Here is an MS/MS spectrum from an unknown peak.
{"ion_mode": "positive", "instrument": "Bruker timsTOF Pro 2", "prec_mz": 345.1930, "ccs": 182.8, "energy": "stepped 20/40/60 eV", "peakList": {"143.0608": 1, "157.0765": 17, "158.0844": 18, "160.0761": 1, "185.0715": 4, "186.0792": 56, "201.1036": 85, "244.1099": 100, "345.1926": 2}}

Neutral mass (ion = [M+H]+): 345.1930 - 1.0073 = 344.1857 Da.
Of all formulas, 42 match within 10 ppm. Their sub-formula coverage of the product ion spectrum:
C11H30ClN6O2P +0.2 ppm, 65%
C15H25FN4O4 -0.8 ppm, 65%
C18H24N4O3 +2.6 ppm, 70%
C13H25ClN8O +5.1 ppm, 65%
Fragment-based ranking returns C18H24N4O3; error = +2.6 ppm, RDBE = 9.
Fragment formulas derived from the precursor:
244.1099 C13H14N3O2+, loss of C5H11NO
201.1036 C12H13N2O+, loss of C6H12N2O2
186.0792 C11H10N2O+, loss of C7H15N2O2
185.0715 C11H9N2O+, loss of C7H16N2O2
158.0844 C10H10N2+, loss of C8H15N2O3
157.0765 C10H9N2+, loss of C8H16N2O3
Which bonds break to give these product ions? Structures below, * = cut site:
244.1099 *C(=O)NC(c1cccc(OC)c1)c1nccn1C
201.1036 *C(c1cccc(OC)c1)c1nccn1C
The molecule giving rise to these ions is COc1cccc(C(NC(=O)N2CCOCC2C)c2nccn2C)c1 (C18H24N4O3).
No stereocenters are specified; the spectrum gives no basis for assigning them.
